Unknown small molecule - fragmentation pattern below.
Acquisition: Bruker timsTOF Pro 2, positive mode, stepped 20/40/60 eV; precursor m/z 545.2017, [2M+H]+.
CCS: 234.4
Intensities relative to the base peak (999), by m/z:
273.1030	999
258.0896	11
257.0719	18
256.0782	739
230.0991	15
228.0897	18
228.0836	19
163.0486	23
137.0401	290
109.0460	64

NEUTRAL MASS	272.0961
PRECURSOR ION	C30H27F2N4O4+
FRAGMENTS	273.1030 C15H14FN2O2+; 137.0401 C8H6FO+
FORMULA	C15H13FN2O2
RDBE	10
GROUPS	amide; benzene ring; aryl fluoride
SMILES	c1(C)c(F)cccc1C(=O)Nc1cccc(C(N)=O)c1
NAME	N-(3-carbamoylphenyl)-3-fluoro-2-methylbenzamide
